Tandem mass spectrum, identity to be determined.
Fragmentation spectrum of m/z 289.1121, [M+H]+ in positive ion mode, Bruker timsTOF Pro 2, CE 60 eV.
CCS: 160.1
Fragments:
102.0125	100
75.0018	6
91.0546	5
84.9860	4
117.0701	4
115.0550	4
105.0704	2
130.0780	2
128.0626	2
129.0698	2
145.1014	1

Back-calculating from [M+H]+, 289.1121 - 1.0073 yields a neutral mass of 288.1048 Da.
37 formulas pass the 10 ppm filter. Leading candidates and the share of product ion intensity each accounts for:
C6H18ClFN8S +0.2 ppm, 95%
C14H16N4OS +1.2 ppm, 100%
C11H17FN4O2S -2.8 ppm, 100%
C12H18FN2O3P +3.2 ppm, 95%
C12H21N2O2PS -4.6 ppm, 100%
Tied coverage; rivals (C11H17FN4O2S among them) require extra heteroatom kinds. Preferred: C14H16N4OS, +1.2 ppm, RDBE 9.
Main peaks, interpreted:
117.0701 C9H9+, loss of C5H8N4OS
115.0550 C9H7+, loss of C5H10N4OS
102.0125 C2H4N3S+, loss of C12H13NO
91.0546 C7H7+, loss of C7H10N4OS; benzyl/tropylium
84.9860 C2HN2S+, loss of C12H16N2O
Assign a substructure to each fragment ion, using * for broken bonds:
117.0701 *CCCc1ccccc1*
115.0550 *CCCc1ccccc1*
102.0125 *Nc1nncs1
91.0546 *Cc1ccccc1*
Annotation: O=C(NCC1CCCc2ccccc21)Nc1nncs1, C14H16N4OS
Closely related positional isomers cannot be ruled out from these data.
